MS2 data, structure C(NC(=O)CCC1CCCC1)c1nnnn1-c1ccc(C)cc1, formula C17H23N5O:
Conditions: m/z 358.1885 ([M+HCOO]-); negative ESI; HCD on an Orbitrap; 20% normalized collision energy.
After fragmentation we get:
| m/z | rel. int. | ion |
|---|---|---|
| 42.009 | 66 |  |
| 44.998 | 999 |  |
| 131.061 | 34 |  |
| 312.183 | 501 | C17H22N5O- |
